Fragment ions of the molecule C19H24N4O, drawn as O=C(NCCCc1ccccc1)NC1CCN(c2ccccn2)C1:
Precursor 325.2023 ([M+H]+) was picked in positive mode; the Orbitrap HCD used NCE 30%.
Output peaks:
- Major (>30%): 190.0975,164.1182
- Moderate (5-30%): 147.0916
- Minor (<5%): 325.2028
